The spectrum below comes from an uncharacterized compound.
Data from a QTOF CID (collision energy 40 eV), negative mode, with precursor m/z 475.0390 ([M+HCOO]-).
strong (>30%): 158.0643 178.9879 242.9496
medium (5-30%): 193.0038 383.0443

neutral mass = 430.0399
precursor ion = C16H19ClF3N2O5S2-
fragments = 383.0443 C14H15ClF3N2O3S-, 242.9496 C7H3ClF3O2S-, 178.9879 C7H3ClF3-, 158.0643 C7H12NOS-
formula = C15H18ClF3N2O3S2
rdbe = 6
groups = amide, sulfonamide, thioether, benzene ring, trifluoromethyl, aryl chloride
smiles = C(F)(F)(F)c1cc(S(=O)(=O)N2CSCC2C(=O)NC(C)(C)C)ccc1Cl
